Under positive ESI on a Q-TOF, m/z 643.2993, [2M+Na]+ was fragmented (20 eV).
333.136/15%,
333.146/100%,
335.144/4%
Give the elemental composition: C16H18N6O.
